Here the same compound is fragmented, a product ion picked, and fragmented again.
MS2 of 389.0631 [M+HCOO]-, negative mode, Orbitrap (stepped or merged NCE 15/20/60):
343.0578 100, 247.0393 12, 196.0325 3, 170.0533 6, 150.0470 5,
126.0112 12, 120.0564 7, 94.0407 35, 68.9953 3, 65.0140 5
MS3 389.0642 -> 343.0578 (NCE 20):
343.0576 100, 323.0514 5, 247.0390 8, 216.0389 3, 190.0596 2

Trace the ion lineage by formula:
C15H13ClF3N4O3- -(CH2O2)-> C14H11ClF3N4O-
Deduce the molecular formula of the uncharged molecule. C14H12ClF3N4O. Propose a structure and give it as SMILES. FC(F)(F)C1CCNc2c(C(=O)Nc3ccc(Cl)cc3)cnn21.
